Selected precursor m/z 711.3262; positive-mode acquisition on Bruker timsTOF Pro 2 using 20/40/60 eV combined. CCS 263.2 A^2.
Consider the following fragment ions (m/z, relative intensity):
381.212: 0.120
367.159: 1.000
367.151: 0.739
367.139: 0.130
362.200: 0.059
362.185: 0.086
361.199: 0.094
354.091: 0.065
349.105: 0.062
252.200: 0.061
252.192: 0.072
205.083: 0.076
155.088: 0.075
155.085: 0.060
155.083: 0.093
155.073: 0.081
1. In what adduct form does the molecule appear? [2M+Na]+
2. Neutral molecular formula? C18H24N4OS
3. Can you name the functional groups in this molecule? amide, pyridine, piperidine, thiazole
4. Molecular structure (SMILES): CCc1nc(CNc2ccc(C(=O)N3CCC(C)CC3)cn2)cs1
